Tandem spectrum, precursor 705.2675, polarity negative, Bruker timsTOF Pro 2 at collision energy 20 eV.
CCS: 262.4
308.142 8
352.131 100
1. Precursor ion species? [2M-H]-
2. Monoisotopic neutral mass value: 353.1376
3. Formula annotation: C19H19N3O4
4. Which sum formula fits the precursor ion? C38H37N6O8-
5. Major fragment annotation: 352.131 C19H18N3O4-, 308.142 C18H18N3O2-
6. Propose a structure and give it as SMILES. c1cc(C(=O)O)nc(C(=O)NC(CN2CCCC2=O)c2ccccc2)c1
7. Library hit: 6-{[2-(2-oxopyrrolidin-1-yl)-1-phenylethyl]carbamoyl}pyridine-2-carboxylic acid
